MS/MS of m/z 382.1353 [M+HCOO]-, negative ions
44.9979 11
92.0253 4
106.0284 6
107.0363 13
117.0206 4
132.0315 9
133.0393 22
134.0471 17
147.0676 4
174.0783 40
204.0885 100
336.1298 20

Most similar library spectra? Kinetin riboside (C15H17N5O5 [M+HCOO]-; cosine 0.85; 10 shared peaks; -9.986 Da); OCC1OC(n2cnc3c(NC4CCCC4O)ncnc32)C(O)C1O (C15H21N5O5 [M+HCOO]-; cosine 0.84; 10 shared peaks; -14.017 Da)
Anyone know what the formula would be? C14H19N5O5
For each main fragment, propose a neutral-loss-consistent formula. 336.1298 C14H18N5O5-; 204.0885 C9H10N5O-; 174.0783 C8H8N5-; 134.0471 C5H4N5-; 133.0393 C5H3N5-
In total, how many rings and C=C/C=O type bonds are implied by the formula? 8
Class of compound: Purine nucleosides
Which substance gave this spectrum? Tecadenoson
Report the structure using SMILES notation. OCC1OC(n2cnc3c(NC4CCOC4)ncnc32)C(O)C1O
MS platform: Orbitrap ID-X, MSn scans merged into one pseudo-MS2
Collision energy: stepped or merged NCE 15/20/40/60
